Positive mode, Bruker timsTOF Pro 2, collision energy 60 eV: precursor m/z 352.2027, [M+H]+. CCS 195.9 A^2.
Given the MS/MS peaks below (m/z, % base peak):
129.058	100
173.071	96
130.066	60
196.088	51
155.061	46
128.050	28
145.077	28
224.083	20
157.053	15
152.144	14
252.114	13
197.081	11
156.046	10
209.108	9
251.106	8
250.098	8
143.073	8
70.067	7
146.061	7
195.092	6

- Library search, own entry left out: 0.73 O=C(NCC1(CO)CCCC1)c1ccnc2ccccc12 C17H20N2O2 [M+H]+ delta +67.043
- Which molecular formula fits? C21H25N3O2
- Precursor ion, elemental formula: C21H26N3O2+
- Which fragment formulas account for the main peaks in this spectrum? 173.071 C10H9N2O+, 130.066 C9H8N+, 129.058 C9H7N+
- Assigned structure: C1CCC(N2CCCC(NC(=O)c3ccnc4ccccc34)C2=O)CC1
